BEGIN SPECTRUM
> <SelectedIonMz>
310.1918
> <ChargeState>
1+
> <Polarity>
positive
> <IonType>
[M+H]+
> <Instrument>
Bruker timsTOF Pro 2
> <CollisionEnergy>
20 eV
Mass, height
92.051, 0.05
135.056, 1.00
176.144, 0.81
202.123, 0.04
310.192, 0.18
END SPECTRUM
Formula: C19H23N3O
Smiles: O=C(NCc1ccccn1)N1CCCC(c2ccccc2)CC1
